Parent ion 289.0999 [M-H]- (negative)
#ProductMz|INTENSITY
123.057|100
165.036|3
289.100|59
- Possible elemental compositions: C15H15FN2O3 (+1.7 ppm), C13H17F3N2S (+2.5 ppm), C18H14N2O2 (+5.7 ppm), C8H18N8S2 (-8.3 ppm), C13H15ClN6 (+8.6 ppm); 41 CHNOPSFCl formulas within 10 ppm
- Formula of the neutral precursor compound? C15H15FN2O3
- Give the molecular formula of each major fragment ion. 165.036 C9H6FO2-; 123.057 C6H7N2O-
- SMILES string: Cn1cccc1C(=O)NC(CC(=O)O)c1ccc(F)cc1
- Instrument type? Bruker timsTOF Pro 2
- Collision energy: 20 eV
- CCS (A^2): 170.2
